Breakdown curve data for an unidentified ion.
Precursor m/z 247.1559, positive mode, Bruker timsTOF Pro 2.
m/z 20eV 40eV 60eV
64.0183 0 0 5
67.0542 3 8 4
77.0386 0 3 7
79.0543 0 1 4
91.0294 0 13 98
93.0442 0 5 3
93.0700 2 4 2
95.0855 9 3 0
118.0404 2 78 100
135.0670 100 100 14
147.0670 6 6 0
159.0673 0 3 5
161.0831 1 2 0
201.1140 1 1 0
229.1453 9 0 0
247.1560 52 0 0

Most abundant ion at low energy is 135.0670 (C6H7N4+); at high energy it is 118.0404 (C6H4N3+).
Which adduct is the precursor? [M+H]+. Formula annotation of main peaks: 135.0670 C6H7N4+, 118.0404 C6H4N3+, 91.0294 C5H3N2+. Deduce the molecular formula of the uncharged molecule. C13H18N4O. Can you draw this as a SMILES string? N#Cc1ccc(NC(CO)CC2CCC2)nc1N. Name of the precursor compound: 2-amino-6-[(1-cyclobutyl-3-hydroxypropan-2-yl)amino]pyridine-3-carbonitrile.
